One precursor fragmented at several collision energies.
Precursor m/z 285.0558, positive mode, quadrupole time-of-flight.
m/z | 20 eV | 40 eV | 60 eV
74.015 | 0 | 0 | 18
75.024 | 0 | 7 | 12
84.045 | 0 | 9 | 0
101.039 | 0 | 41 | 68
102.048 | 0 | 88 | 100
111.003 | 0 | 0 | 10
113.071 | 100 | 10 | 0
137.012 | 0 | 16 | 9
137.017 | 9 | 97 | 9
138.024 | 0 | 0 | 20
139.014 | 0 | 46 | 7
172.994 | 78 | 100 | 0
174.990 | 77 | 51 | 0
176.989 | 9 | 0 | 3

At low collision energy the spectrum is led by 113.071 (C5H9N2O+); at high energy, 102.048 (C8H6+) takes over.
Adduct: [M+H]+
Fragments: 172.994 C8H7Cl2+; 138.024 C8H7Cl+; 137.017 C8H6Cl+; 113.071 C5H9N2O+; 102.048 C8H6+; 101.039 C8H5+; 75.024 C6H3+; 74.015 C6H2+
Formula: C13H14Cl2N2O
Smiles: o1nc(CNC(C)c2ccc(Cl)cc2Cl)cc1C
